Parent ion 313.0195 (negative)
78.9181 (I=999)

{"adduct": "[M-H]-", "neutral_mass": "314.0266", "formula": "C12H15BrN2O3", "fragments": "78.9181 Br-", "groups": "carboxylic acid; amide; pyridine; aryl bromide", "smiles": "CCC(C)C(NC(=O)c1ccc(Br)cn1)C(=O)O", "name": "(2S,3S)-2-[(5-bromopyridin-2-yl)formamido]-3-methylpentanoic acid", "instrument": "Bruker timsTOF Pro 2", "collision_energy": "40 eV", "ccs": "169.6"}
